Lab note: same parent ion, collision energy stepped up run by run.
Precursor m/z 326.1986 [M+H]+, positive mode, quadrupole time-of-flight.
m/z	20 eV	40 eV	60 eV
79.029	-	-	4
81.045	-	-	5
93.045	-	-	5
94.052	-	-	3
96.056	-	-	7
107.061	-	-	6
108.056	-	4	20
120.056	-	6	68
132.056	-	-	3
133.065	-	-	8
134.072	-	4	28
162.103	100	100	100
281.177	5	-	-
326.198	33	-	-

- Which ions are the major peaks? 162.103 C9H12N3+, 134.072 C7H8N3+, 120.056 C6H6N3+, 108.056 C5H6N3+
- Top-ranked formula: C18H23N5O
- Canonical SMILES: CN(CC1CCCN1c1cccnn1)C(C(N)=O)c1ccccc1
